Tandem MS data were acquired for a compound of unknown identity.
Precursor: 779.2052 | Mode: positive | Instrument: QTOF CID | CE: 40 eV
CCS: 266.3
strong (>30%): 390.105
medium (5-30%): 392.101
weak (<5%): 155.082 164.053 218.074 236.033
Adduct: [2M+H]+
Formula: C17H19N5O2S2
Smiles: c1(C)cccc(Nc2nnc(SCc3cc(=O)n(C)c(=O)n3C)s2)c1C
